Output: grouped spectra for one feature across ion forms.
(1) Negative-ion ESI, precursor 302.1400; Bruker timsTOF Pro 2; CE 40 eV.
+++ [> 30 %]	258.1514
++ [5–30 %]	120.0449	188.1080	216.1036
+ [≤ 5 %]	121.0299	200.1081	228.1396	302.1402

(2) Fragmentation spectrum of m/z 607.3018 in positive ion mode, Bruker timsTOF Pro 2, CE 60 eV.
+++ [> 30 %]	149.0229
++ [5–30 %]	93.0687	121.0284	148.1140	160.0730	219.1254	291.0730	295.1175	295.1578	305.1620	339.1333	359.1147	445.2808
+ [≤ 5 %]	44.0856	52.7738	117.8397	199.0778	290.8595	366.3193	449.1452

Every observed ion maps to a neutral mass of 303.1473 from 302.1400 as [M-H]-, 303.1473 from 607.3018 as [2M+H]+.
FORMULA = C17H21NO4
FRAGMENTS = from the [M-H]- precursor, 258.1514 C16H20NO2-; 216.1036 C13H14NO2-; 188.1080 C12H14NO-; 120.0449 C7H6NO-
SMILES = O=C(O)c1cccc(C(=O)N2CCC(C3CCCO3)CC2)c1
NAME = 3-[4-(oxolan-2-yl)piperidine-1-carbonyl]benzoic acid
